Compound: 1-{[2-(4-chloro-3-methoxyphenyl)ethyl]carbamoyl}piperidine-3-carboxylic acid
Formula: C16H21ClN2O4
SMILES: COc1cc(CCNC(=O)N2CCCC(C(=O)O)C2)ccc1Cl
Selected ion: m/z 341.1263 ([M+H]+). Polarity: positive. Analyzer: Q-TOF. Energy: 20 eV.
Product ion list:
112.0760|32
128.0711|23
130.0867|100
156.0658|39
169.0418|13
186.0684|38
323.1159|43
341.1266|89
